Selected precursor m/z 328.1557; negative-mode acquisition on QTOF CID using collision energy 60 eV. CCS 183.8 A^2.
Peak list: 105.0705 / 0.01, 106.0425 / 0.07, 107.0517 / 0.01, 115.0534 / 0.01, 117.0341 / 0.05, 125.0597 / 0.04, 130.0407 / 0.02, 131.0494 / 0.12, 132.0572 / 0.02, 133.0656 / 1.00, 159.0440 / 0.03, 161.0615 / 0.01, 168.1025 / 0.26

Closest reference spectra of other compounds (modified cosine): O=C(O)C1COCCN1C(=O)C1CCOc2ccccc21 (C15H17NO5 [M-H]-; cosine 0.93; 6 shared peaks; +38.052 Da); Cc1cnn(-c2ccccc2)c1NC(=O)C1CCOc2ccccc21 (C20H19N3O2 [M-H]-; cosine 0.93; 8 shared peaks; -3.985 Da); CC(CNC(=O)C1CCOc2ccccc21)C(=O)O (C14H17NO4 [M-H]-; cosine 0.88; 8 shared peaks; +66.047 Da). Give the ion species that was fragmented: [M-H]-. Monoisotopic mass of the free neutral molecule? 329.1627. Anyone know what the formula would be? C19H23NO4. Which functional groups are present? carboxylic acid; amide; benzene ring; pyrrolidine. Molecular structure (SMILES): O=C(C1CCOc2ccccc21)N1CC2CCCCC2(C(=O)O)C1.
